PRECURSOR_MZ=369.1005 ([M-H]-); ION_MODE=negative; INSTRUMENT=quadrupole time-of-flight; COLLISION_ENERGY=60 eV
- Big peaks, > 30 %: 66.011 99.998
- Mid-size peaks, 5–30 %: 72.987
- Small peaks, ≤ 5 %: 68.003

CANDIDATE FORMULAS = C16H17F3N4OS (+0.7 ppm), C11H20F2N6O2S2 (+5.6 ppm), C18H15F5N2O (-7.2 ppm); 124 CHNOPSFCl formulas within 10 ppm
FORMULA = C16H17F3N4OS
FRAGMENTS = 99.998 C2H2N3S-
GROUPS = urea; benzene ring; trifluoromethyl
SMILES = O=C(NCC1(c2cccc(C(F)(F)F)c2)CCCC1)Nc1nncs1
NAME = 1-(1,3,4-thiadiazol-2-yl)-3-({1-[3-(trifluoromethyl)phenyl]cyclopentyl}methyl)urea
